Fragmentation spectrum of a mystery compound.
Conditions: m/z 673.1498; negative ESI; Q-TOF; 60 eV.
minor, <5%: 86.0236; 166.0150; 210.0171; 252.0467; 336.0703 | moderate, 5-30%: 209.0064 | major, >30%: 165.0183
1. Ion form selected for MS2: [2M-H]-
2. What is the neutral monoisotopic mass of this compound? 337.0784
3. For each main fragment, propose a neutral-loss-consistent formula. 165.0183 C9H6FS-, 86.0236 C3H4NO2-
4. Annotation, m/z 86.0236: C3H4NO2-
5. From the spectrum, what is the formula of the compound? C16H16FNO4S
6. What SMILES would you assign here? Cc1c(C(=O)N2CCOC(CC(=O)O)C2)sc2ccc(F)cc12
7. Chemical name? 2-[4-(5-fluoro-3-methyl-1-benzothiophene-2-carbonyl)morpholin-2-yl]acetic acid
